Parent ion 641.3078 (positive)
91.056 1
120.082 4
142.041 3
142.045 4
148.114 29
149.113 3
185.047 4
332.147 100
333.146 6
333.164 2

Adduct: [2M+Na]+
Formula: C17H19N5O
Fragments: 332.147 C17H19N5NaO+; 148.114 C10H14N+; 120.082 C8H10N+
Smiles: CCN(C)c1ccccc1CNC(=O)c1nccn2ccnc12
Instrument: Bruker timsTOF Pro 2
Collision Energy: 60 eV
Ccs: 259.6
